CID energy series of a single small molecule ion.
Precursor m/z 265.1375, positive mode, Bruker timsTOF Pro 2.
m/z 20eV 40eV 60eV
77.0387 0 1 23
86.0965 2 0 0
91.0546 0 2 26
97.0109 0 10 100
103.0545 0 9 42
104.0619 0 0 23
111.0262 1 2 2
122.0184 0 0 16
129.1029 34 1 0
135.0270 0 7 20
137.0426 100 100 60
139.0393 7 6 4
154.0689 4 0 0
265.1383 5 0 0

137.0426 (C8H9S+) dominates at low energy and 97.0109 (C5H5S+) at high energy.
1. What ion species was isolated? [M+H]+
2. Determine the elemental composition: C14H20N2OS
3. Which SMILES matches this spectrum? CC1(NC(=O)NC2CCCc3sccc32)CCC1
4. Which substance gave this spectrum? 3-(1-methylcyclobutyl)-1-(4,5,6,7-tetrahydro-1-benzothiophen-4-yl)urea
